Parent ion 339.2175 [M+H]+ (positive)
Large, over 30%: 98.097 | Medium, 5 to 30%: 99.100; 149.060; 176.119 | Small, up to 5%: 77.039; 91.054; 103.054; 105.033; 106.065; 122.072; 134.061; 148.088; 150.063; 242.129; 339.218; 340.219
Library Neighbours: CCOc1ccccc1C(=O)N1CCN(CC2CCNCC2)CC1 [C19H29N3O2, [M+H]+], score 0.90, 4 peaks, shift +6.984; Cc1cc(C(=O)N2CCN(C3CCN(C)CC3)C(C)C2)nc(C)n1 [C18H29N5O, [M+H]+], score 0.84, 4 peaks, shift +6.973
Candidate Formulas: C20H26N4O (-1.3 ppm), C19H30O5 (+2.7 ppm), C17H35FOS2 (-3.3 ppm), C12H27FN6O4 (+7.2 ppm); 23 CHNOPSFCl formulas within 10 ppm
Formula: C20H26N4O
Fragments: 242.129 C14H16N3O+, 176.119 C10H14N3+, 98.097 C6H12N+
Groups: amide, secondary amine, tertiary amine, benzene ring, pyridine
Smiles: NC(=O)c1ccc(CN(Cc2ccccn2)C2CCCNCC2)cc1
Instrument: Bruker timsTOF Pro 2
Collision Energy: stepped 20/40/60 eV
Ccs: 181.5
